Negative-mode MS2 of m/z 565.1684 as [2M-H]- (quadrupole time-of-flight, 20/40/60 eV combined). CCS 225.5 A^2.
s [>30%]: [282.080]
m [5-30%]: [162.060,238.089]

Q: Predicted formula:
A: C13H17NO4S
Q: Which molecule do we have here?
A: 3-[(3-methylpiperidin-1-yl)sulfonyl]benzoic acid
Q: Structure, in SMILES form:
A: CC1CCCN(S(=O)(=O)c2cccc(C(=O)O)c2)C1
